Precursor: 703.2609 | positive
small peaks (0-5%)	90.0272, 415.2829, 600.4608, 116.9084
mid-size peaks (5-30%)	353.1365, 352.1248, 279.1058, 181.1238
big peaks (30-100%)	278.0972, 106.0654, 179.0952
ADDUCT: [2M+H]+
FORMULA: C16H21N3O4S
PRECURSOR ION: C32H43N6O8S2+
NAME: 2-methyl-3-{4-[1-(propan-2-yl)-1H-imidazole-4-sulfonamido]phenyl}propanoic acid
SMILES: CC(Cc1ccc(NS(=O)(=O)c2cn(C(C)C)cn2)cc1)C(=O)O
INSTRUMENT: Bruker timsTOF Pro 2
COLLISION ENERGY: 60 eV
CCS: 250.4
